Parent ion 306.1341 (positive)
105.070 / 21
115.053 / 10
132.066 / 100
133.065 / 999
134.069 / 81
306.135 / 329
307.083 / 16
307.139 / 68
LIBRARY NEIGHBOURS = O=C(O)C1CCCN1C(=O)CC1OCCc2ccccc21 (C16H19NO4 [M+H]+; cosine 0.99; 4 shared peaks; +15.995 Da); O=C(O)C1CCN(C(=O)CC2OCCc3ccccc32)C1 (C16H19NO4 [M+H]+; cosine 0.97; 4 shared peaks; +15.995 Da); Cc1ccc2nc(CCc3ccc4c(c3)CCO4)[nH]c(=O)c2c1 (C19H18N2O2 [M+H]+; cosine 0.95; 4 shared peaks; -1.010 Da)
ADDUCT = [M+H]+
CANDIDATE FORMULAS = C11H22F3NO3S (-1.4 ppm), C16H19NO5 (+1.6 ppm), C13H20FNO6 (-2.1 ppm), C11H19F4NO4 (+5.9 ppm); 30 CHNOPSFCl formulas within 10 ppm
FORMULA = C16H19NO5
FRAGMENTS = 133.065 C9H9O+, 132.066 C5H10NO3+
RDBE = 8
SMILES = O=C(O)C1CN(C(=O)CC2OCCc3ccccc32)CCO1
INSTRUMENT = Bruker timsTOF Pro 2
COLLISION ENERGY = 20 eV
CCS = 164.8
